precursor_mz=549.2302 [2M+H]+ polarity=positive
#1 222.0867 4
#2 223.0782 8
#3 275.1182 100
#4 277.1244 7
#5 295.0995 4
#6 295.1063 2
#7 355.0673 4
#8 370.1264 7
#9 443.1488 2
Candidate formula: C15H15FN2O2. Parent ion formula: C30H31F2N4O4+. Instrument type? Bruker timsTOF Pro 2. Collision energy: 20 eV.
